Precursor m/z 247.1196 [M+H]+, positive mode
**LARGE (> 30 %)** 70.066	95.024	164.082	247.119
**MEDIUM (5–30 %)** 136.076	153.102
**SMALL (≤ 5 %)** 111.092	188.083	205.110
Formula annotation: C12H14N4O2. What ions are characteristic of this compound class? 70.066 = pyrrolinium (proline/pyrrolidine immonium). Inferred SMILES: Cc1cc(C2CCCN2C(=O)c2cc[nH]n2)no1. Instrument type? Bruker timsTOF Pro 2. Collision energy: 20 eV. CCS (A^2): 150.2.
